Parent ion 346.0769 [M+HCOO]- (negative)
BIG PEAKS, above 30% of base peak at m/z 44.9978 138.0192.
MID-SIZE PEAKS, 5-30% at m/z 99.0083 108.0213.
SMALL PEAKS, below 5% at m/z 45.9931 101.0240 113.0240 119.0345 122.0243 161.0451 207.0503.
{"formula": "C12H15NO8", "diagnostic_ions": "113.0240 = hexuronic-acid or hexose ring fragment", "rdbe": "6", "class": "Organooxygen compounds / Carbohydrates and carbohydrate conjugates", "groups": "alcohol, nitro, glycoside, benzene ring", "smiles": "O=[N+]([O-])c1ccccc1OC1OC(CO)C(O)C(O)C1O", "instrument": "Orbitrap ID-X", "collision_energy": "stepped or merged NCE 15/20/60"}
